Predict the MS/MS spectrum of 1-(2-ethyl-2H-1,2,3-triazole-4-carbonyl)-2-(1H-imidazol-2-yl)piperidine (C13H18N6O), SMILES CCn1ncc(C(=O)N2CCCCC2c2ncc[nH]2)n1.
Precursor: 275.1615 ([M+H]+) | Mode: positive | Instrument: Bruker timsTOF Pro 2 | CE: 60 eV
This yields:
69.0079 17
69.0439 6 C3H5N2+
80.0496 3 C5H6N+
81.0443 21 C4H5N2+
82.0521 9 C4H6N2+
84.0804 7 C5H10N+
93.0446 3 C5H5N2+
95.0607 3 C5H7N2+
96.0194 100 C3H2N3O+
106.0528 10 C6H6N2+
107.0604 22 C6H7N2+
119.0603 20 C7H7N2+
121.0768 3 C7H9N2+
124.0506 37 C5H6N3O+
133.0769 3 C8H9N2+
135.0917 3 C8H11N2+
